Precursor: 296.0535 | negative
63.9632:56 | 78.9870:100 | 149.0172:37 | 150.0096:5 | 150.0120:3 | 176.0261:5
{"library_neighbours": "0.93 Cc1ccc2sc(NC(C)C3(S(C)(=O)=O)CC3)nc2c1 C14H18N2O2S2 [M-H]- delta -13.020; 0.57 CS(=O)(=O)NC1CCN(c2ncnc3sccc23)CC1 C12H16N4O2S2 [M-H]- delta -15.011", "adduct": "[M-H]-", "neutral_mass": "297.0606", "formula": "C12H15N3O2S2", "smiles": "CC(Nc1ncnc2ccsc12)C1(S(C)(=O)=O)CC1", "name": "N-[1-(1-methanesulfonylcyclopropyl)ethyl]thieno[3,2-d]pyrimidin-4-amine", "instrument": "Bruker timsTOF Pro 2", "collision_energy": "60 eV", "ccs": "163.8"}
